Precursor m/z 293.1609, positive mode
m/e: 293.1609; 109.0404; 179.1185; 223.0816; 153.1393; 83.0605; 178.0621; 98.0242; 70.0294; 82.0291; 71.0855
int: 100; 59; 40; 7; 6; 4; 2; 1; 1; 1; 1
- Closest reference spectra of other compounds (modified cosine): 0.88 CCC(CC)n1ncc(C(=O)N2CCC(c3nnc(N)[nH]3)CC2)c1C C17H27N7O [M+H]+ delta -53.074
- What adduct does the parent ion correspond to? [M+H]+
- Monoisotopic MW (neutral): 292.1535
- Which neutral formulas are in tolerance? C14H20N4O3 (+0.3 ppm), C9H21ClN8O (+3.2 ppm), C14H25FO3S (+9.5 ppm); 16 CHNOPSFCl formulas within 10 ppm
- Molecular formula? C14H20N4O3
- What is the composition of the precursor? C14H21N4O3+
- Which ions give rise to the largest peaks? 223.0816 C9H11N4O3+, 179.1185 C10H15N2O+, 153.1393 C9H17N2+, 109.0404 C5H5N2O+, 83.0605 C4H7N2+
- Functional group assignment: amide; imide; pyrazole
- Candidate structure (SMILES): Cc1c(C(=O)NC2CC(=O)NC2=O)cnn1CCC(C)C
- MS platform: Bruker timsTOF Pro 2
- Which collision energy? stepped 20/40/60 eV
- CCS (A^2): 179.0
